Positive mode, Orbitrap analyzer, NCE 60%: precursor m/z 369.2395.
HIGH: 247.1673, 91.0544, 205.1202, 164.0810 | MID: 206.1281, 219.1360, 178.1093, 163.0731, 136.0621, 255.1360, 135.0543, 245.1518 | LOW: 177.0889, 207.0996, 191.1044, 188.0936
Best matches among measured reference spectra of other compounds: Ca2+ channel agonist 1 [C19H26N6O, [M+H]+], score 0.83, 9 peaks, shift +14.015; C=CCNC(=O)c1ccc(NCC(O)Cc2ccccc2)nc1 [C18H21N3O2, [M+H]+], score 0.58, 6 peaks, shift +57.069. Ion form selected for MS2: [M+H]+. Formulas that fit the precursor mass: C20H28N6O (-0.6 ppm), C12H32N8O3S (+1.1 ppm), C19H32F4O2 (-4.4 ppm), C22H37ClS (+4.8 ppm); 18 CHNOPSFCl formulas within 5 ppm. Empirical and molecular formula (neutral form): C20H28N6O. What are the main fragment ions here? 247.1673 C12H19N6+; 219.1360 C10H15N6+; 205.1202 C9H13N6+; 178.1093 C8H12N5+; 91.0544 C7H7+. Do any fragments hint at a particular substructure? 136.0621 = protonated adenine, 91.0544 = benzyl/tropylium. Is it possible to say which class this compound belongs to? Purines and purine derivatives. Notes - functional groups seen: alcohol, benzene ring, imidazole, pyrimidine. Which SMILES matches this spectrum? CCC(CO)Nc1nc(N(C)Cc2ccccc2)c2ncn(C(C)C)c2n1. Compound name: Aftin-4.
